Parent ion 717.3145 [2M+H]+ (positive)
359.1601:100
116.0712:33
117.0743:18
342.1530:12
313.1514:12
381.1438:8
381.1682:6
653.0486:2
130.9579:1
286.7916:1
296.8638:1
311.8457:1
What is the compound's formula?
C19H22N2O5
Which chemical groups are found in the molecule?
carboxylic acid, amide, benzene ring, pyrrolidine
Output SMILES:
Cc1noc(C)c1COc1ccc(CC(=O)N2CCCC2C(=O)O)cc1
Compound:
1-(2-{4-[(3,5-dimethyl-1,2-oxazol-4-yl)methoxy]phenyl}acetyl)pyrrolidine-2-carboxylic acid
Instrument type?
Bruker timsTOF Pro 2
Which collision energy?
40 eV
CCS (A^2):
245.9
